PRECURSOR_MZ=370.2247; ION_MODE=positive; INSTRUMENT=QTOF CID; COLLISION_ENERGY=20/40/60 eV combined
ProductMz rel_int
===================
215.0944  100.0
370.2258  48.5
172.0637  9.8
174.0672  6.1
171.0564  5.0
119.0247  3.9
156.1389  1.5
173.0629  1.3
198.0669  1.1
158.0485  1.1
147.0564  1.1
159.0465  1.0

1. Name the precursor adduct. [M+H]+
2. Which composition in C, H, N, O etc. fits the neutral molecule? C20H27N5O2
3. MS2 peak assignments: 215.0944 C11H11N4O+; 174.0672 C9H8N3O+; 171.0564 C10H7N2O+; 119.0247 C6H3N2O+
4. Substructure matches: urea; pyridine; piperidine; pyrazole
5. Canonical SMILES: Cc1cc(C)n(-c2ccc(NC(=O)N3CCCC4(CCOCC4)C3)cn2)n1
6. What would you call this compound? N-[6-(3,5-dimethyl-1H-pyrazol-1-yl)pyridin-3-yl]-9-oxa-2-azaspiro[5.5]undecane-2-carboxamide
